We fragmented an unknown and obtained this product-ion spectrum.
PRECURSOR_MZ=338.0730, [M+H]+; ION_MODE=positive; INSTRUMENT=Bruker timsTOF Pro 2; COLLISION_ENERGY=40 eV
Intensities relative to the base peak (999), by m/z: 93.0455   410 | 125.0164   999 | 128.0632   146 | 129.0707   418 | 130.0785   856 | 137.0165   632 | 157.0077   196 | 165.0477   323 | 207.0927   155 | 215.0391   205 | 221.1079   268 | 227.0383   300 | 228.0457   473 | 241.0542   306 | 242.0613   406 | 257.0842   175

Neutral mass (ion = [M+H]+): 338.0730 - 1.0073 = 337.0657 Da.
Formula: C15H16ClN3O2S, +1.6 ppm, RDBE 9 (one of 95 candidates at 10 ppm).
So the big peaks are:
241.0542 C14H10ClN2+, loss of CH7NO2S
227.0383 C13H8ClN2+, loss of C2H9NO2S
221.1079 C15H13N2+, loss of ClH4NO2S
165.0477 C8H9N2S+, loss of C7H8ClNO2
137.0165 C6H5N2S+, loss of C9H12ClNO2
130.0785 C10H10+, loss of C5H7ClN3O2S
129.0707 C10H9+, loss of C5H8ClN3O2S
125.0164 C5H5N2S+, loss of C10H12ClNO2
93.0455 C5H5N2+, loss of C10H12ClNO2S
Likely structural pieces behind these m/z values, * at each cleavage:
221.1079 *c1ccc(C2(CNc3ncccc3*)CC2)cc1
130.0785 *CC1(c2ccc(*)cc2)CC1
129.0707 *CC1(c2ccc(*)cc2)CC1
93.0455 *Nc1ncccc1*
Result: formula C15H16ClN3O2S, SMILES NS(=O)(=O)c1cccnc1NCC1(c2ccc(Cl)cc2)CC1
